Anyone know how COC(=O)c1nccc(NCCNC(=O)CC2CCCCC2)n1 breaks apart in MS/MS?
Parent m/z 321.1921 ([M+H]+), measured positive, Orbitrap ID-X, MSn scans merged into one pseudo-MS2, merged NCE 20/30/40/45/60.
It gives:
mz <- c(44.050, 55.054, 112.051, 154.061, 168.138, 180.077, 197.103, 321.192)
rel_int <- c(16, 35, 24, 24, 94, 71, 52, 100)
assignment <- c("C2H6N+", "C4H7+", "C4H6N3O+", "C6H8N3O2+", "C10H18NO+", "C8H10N3O2+", "C8H13N4O2+", "C16H25N4O3+")
